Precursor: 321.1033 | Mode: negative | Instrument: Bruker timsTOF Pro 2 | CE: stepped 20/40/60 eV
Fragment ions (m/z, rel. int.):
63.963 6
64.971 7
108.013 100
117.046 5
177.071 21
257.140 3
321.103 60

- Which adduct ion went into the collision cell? [M-H]-
- Formula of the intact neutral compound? C14H18N4O3S
- Main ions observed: 117.046 C7H5N2-; 108.013 C2H6NO2S-; 64.971 HO2S-; 63.963 O2S-
- What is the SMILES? CCNS(=O)(=O)C1CCN(C(=O)c2cnn3ccccc23)C1
